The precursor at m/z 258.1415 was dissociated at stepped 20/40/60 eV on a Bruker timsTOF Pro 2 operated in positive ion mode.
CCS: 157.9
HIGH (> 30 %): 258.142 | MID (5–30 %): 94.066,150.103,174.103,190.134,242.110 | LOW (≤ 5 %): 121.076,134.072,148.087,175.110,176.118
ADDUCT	[M+H]+
FORMULA	C12H17F2N3O
SMILES	CC(C)c1nccc(N2CCC(OC(F)F)C2)n1
NAME	4-[(3S)-3-(difluoromethoxy)pyrrolidin-1-yl]-2-(propan-2-yl)pyrimidine
